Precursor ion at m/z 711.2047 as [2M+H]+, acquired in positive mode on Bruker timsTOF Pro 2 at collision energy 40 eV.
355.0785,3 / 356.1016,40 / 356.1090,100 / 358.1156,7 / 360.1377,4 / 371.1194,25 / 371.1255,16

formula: C18H17N3O3S
